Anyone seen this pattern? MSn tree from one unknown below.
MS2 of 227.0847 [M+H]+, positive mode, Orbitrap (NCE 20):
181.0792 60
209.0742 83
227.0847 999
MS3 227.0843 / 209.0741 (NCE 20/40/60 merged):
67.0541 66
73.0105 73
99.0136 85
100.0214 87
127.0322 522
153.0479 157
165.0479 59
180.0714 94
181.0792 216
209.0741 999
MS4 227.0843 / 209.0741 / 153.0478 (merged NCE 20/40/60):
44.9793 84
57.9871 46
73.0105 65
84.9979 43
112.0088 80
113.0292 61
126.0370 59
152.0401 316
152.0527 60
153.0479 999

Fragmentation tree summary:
C10H15N2O2S+, minus H2O gives C10H13N2OS+, minus C3H4O gives C7H9N2S+
FORMULA: C10H14N2O2S
SMILES: Cc1csc(N2CCC(C(=O)O)CC2)n1
